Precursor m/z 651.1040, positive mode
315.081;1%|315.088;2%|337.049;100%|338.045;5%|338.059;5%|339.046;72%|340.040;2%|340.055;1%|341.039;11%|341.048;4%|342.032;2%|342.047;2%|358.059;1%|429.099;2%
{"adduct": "[2M+Na]+", "neutral_mass": "314.0589", "formula": "C14H16Cl2N2O2", "precursor_ion": "C28H32Cl4N4NaO4+", "instrument": "Bruker timsTOF Pro 2", "collision_energy": "stepped 20/40/60 eV", "ccs": "234.6"}
